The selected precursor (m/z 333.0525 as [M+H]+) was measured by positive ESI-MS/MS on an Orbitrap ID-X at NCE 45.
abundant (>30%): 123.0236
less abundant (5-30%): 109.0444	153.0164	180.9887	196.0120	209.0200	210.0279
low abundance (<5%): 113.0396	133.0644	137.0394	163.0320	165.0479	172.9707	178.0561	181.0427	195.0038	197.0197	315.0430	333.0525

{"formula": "C16H13FN2OS2", "smiles": "CCc1cc2c(SCC(=O)c3ccc(F)cc3)ncnc2s1"}
